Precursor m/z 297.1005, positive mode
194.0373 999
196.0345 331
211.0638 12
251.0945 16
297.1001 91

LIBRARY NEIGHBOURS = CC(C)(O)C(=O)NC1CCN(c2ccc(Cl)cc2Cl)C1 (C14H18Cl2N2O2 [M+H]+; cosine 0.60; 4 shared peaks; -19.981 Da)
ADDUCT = [M+H]+
FORMULA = C14H17ClN2O3
FRAGMENTS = 194.0373 C10H9ClNO+
GROUPS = amide; lactam; alcohol; benzene ring; aryl chloride
SMILES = CC(C)(O)C(=O)NC1CC(=O)N(c2ccccc2Cl)C1
INSTRUMENT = Bruker timsTOF Pro 2
COLLISION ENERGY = 20 eV
CCS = 164.7
